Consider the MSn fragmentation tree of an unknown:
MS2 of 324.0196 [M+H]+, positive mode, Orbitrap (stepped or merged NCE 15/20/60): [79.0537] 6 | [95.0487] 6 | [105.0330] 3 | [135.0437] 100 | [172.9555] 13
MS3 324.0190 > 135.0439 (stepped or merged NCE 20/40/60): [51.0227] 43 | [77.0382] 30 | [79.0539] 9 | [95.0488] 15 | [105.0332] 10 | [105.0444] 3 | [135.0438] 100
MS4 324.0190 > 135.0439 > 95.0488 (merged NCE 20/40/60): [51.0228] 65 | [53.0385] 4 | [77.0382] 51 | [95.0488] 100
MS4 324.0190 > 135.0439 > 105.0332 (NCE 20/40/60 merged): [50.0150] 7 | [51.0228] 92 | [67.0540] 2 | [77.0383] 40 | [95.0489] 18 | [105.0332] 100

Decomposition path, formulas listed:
C15H12Cl2NO3+ -(C7H5Cl2NO)-> C8H7O2+ -(C2O)-> C6H7O+
C15H12Cl2NO3+ -(C7H5Cl2NO)-> C8H7O2+ -(CH2O)-> C7H5O+
{"formula": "C15H11Cl2NO3", "smiles": "O=C(NCc1ccc2c(c1)OCO2)c1c(Cl)cccc1Cl", "name": "Alda-1"}
